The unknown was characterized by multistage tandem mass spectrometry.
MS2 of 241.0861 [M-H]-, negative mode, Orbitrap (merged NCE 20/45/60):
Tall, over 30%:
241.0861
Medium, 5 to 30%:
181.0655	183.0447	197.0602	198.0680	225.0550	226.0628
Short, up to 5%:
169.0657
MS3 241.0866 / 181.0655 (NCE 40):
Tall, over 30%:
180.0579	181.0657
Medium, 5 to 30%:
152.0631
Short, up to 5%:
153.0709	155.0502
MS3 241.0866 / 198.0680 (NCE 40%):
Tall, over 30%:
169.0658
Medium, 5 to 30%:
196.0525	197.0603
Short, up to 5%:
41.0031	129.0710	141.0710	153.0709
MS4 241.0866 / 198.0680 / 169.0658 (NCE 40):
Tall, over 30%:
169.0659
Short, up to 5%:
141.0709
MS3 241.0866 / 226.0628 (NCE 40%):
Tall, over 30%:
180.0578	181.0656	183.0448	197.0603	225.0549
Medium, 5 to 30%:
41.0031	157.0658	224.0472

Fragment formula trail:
C15H13O3-, minus C2H4O2 gives C13H9O-
C15H13O3-, minus C2H3O gives C13H10O2-, minus CHO gives C12H9O-
C15H13O3-, minus CH3 gives C14H10O3-
Formula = C15H14O3
Np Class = Shikimates and Phenylpropanoids > Stilbenoids
Smiles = COc1cc(O)cc(C=Cc2cccc(O)c2)c1
Name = Thunalbene
